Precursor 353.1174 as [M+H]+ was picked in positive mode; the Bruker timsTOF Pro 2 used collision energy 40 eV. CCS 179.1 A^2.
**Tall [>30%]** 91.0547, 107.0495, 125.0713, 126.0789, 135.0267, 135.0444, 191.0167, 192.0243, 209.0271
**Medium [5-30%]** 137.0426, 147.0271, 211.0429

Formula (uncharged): C16H20N2O5S. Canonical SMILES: Cc1noc(C)c1N(C)S(=O)(=O)c1cc(C(=O)O)ccc1C(C)C.
